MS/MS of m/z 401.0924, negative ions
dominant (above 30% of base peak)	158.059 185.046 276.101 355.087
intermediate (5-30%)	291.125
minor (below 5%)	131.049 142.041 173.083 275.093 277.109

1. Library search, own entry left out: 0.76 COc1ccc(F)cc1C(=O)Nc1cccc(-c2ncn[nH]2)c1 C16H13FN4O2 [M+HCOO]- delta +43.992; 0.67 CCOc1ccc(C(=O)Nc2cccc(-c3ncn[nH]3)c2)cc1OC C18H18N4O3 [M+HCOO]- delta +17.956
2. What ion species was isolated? [M+HCOO]-
3. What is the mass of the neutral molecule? 356.0943
4. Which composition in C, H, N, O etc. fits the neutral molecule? C17H16N4O3S
5. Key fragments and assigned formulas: 355.087 C17H15N4O3S-; 185.046 C9H5N4O-
6. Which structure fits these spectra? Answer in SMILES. CS(=O)(=O)Cc1ccc(C(=O)Nc2cccc(-c3ncn[nH]3)c2)cc1
7. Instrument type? Orbitrap ID-X, MSn scans merged into one pseudo-MS2
8. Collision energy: NCE 15/20/40/60 merged
